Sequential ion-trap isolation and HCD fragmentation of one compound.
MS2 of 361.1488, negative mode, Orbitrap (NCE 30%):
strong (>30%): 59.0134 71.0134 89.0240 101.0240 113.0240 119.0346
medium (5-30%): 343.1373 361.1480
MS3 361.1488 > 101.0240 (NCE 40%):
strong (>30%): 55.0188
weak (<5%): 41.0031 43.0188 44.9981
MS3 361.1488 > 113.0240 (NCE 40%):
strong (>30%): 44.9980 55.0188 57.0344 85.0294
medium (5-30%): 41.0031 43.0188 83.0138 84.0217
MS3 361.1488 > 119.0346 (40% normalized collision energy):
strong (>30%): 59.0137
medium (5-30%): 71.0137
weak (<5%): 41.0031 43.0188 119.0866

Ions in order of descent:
C16H25O9- -(C12H20O6)-> C4H5O3-
C16H25O9- -(C11H20O6)-> C5H5O3-
C16H25O9- -(C12H18O5)-> C4H7O4-
Ion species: [M-H]-
Which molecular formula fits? C16H26O9
Based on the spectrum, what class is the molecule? Lipids and lipid-like molecules > Prenol lipids > Terpene glycosides
Enter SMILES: CC1=C(COC2OC(CO)C(O)C(O)C2O)C(C(CO)C(=O)O)CC1
